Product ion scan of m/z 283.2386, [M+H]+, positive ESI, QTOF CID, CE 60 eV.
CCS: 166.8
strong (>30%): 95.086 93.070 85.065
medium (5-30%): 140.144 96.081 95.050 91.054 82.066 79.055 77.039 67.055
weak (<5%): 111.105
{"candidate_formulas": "C16H30N2O2 (+2.1 ppm), C9H27FN8O (+7.6 ppm)", "formula": "C16H30N2O2", "precursor_ion": "C16H31N2O2+", "fragments": "140.144 C9H18N+, 95.086 C7H11+, 95.050 C6H7O+, 93.070 C7H9+, 91.054 C7H7+, 85.065 C5H9O+, 77.039 C6H5+, 67.055 C5H7+", "groups": "amide, methoxy, tertiary amine", "smiles": "COC1(CC(=O)NCC2(CN(C)C)CCCC2)CCC1", "name": "N-({1-[(dimethylamino)methyl]cyclopentyl}methyl)-2-(1-methoxycyclobutyl)acetamide"}
